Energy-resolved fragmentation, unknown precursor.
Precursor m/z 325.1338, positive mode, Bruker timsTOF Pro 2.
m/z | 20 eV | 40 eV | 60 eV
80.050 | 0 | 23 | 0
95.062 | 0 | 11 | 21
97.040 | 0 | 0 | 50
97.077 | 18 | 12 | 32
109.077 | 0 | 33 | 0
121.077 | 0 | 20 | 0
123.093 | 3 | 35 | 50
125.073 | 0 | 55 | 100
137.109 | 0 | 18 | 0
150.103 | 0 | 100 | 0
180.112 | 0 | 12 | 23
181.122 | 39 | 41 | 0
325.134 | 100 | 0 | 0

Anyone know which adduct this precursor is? [M+H]+. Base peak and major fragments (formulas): 180.112 C9H14N3O+, 150.103 C8H12N3+, 137.109 C8H13N2+, 123.093 C7H11N2+, 121.077 C7H9N2+, 109.077 C6H9N2+, 97.077 C5H9N2+, 97.040 C4H5N2O+. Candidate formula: C14H20N4O3S. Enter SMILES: CCn1cc(C2CN(S(=O)(=O)CC3(C#N)CC3)CCO2)cn1.
